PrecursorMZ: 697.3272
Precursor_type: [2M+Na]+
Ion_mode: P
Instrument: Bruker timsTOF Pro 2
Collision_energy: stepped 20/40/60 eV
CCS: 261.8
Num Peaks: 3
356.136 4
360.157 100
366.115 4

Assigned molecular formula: C21H23NO3. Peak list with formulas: 360.157 C21H23NNaO3+.
